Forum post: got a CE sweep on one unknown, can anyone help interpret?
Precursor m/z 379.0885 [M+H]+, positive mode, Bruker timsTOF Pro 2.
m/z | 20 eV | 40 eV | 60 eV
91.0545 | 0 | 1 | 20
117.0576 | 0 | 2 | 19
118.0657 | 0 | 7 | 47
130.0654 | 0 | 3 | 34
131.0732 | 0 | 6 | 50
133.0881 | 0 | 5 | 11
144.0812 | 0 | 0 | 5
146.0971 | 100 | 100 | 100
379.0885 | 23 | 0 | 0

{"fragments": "146.0971 C10H12N+; 131.0732 C9H9N+; 130.0654 C9H8N+; 118.0657 C8H8N+; 117.0576 C8H7N+; 91.0545 C7H7+", "formula": "C18H19ClN2O3S", "smiles": "CS(=O)(=O)c1ccc(Cl)c(NC(=O)CN2CCCc3ccccc32)c1", "name": "N-(2-chloro-5-methanesulfonylphenyl)-2-(1,2,3,4-tetrahydroquinolin-1-yl)acetamide"}
